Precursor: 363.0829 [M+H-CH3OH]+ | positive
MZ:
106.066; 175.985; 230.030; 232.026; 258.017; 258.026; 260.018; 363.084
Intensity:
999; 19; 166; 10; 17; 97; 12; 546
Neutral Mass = 394.1021
Formula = C18H22N2O4S2
Fragments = 258.026 C10H12NO3S2+; 230.030 C9H12NO2S2+; 106.066 C7H8N+
Groups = amide, methoxy, sulfonamide, benzene ring, piperidine, thiophene
Smiles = COCc1ccc(NC(=O)C2CCCN(S(=O)(=O)c3cccs3)C2)cc1
Instrument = Bruker timsTOF Pro 2
Collision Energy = 20 eV
Ccs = 176.8
